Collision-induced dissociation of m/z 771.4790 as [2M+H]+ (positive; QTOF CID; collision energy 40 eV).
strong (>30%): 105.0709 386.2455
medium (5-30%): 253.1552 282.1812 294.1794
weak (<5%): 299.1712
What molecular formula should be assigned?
C22H31N3O3
Ion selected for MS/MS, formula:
C44H63N6O6+
Which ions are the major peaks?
386.2455 C22H32N3O3+, 253.1552 C13H21N2O3+, 105.0709 C8H9+
Calculate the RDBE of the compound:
9
Output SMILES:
Cc1ccc(CN2CC(C(=O)N3CCC(NC(=O)C(C)C)CC3)CC2=O)cc1
